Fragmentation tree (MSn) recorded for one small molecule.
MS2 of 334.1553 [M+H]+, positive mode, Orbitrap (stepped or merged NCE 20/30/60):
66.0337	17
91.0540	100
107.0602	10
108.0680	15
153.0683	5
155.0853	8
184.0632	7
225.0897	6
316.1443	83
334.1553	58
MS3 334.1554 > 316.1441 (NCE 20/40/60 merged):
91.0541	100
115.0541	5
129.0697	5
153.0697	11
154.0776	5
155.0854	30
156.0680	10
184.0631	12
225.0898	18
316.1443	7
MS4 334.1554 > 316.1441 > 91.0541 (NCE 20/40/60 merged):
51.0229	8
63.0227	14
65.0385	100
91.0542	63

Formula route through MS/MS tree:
C20H20N3O2+ -(H2O)-> C20H18N3O+ -(C13H11N3O)-> C7H7+
{"formula": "C20H19N3O2", "smiles": "Cc1ncnc(C(=O)Nc2ccc(OCc3ccccc3)cc2)c1C"}
